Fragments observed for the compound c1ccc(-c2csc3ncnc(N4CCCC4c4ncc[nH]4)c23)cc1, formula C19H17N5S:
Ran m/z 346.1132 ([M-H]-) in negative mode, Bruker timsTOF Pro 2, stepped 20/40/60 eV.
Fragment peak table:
mzs = [107.061,119.061,226.044,346.112]
intensities = [33.1,34.6,100.0,27.3]
ann = ["C6H7N2-","C7H7N2-","C12H8N3S-","C19H16N5S-"]
CCS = 179.7
